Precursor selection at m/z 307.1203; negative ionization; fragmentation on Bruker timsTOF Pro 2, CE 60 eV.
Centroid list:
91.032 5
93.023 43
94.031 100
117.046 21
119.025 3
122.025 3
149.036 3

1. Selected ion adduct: [M-H]-
2. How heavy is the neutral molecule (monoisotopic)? 308.1273
3. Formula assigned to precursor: C17H15N4O2-
4. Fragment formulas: 119.025 C6H3N2O-; 117.046 C7H5N2-; 94.031 C5H4NO-; 91.032 C5H3N2-
5. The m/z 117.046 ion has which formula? C7H5N2-
6. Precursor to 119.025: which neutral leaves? C11H12N2O
7. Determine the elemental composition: C17H16N4O2
8. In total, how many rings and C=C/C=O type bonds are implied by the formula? 12
9. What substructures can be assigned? amide, phenol, benzene ring, pyridine, imidazole
10. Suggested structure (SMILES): O=C(NCc1nc2ccccc2n1C1CC1)c1ccc(O)nc1
